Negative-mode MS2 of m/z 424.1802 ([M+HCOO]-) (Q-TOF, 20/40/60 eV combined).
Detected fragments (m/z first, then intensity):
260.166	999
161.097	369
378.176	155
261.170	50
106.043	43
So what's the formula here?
C20H29NO4S
Which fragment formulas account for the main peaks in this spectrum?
378.176 C20H28NO4S-, 260.166 C16H22NO2-, 161.097 C11H13O-
Connectivity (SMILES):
CCCCN(C(=O)C1CC(C)(C)Oc2ccccc21)C1CCS(=O)(=O)C1
